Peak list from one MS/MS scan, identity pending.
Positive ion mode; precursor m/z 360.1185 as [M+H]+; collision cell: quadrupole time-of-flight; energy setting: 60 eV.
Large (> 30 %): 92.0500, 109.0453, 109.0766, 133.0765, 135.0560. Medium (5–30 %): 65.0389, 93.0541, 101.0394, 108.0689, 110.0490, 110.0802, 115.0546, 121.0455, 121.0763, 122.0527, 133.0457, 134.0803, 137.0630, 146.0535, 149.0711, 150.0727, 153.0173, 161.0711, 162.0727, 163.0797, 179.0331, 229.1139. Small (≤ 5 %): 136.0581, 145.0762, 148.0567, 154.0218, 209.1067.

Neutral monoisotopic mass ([M+H]+): 360.1185 - 1.0073 = 359.1112 Da
Taking C18H18FN3O2S from the 94 candidates at 10 ppm (+2.4 ppm error, RDBE 11).
Candidate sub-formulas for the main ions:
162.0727 C10H9FN+, loss of C8H10N2O2S
161.0711 C9H9N2O+, loss of C9H10FNOS
153.0173 C8H6FS+, loss of C10H13N3O2
149.0711 C8H9N2O+, loss of C10H10FNOS
133.0765 C8H9N2+, loss of C10H10FNO2S
121.0763 C7H9N2+, loss of C11H10FNO2S
109.0766 C6H9N2+, loss of C12H10FNO2S
109.0453 C7H6F+, loss of C11H13N3O2S; fluorobenzyl
92.0500 C6H6N+, loss of C12H13FN2O2S
Pieces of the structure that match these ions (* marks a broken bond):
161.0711 *CC(*)C(=O)Nc1ccc(C)cn1
153.0173 *SC(*)Cc1ccccc1F
149.0711 *C(*)C(=O)Nc1ccc(C)cn1
109.0766 *Nc1ccc(C)cn1
With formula C18H18FN3O2S, the structure that explains the spectrum is Cc1ccc(NC(=O)C2CSC(Cc3ccccc3F)C(=O)N2)nc1.
